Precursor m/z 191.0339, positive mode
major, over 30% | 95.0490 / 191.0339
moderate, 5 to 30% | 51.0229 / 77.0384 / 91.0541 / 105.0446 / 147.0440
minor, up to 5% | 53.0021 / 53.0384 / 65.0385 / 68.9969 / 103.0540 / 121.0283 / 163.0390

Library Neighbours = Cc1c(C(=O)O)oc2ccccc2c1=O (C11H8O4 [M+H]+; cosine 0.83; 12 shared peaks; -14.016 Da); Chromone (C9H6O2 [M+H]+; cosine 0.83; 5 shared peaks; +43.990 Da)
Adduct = [M+H]+
Formula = C10H6O4
Precursor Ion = C10H7O4+
Fragments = 147.0440 C9H7O2+; 77.0384 C6H5+
Neutral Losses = CO2 (carbon dioxide) to 147.0440
Class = Benzopyrans / 1-benzopyrans
Name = chromocarb
Smiles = O=C(O)c1cc(=O)c2ccccc2o1
Instrument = Orbitrap ID-X
Collision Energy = merged NCE 20/45/60
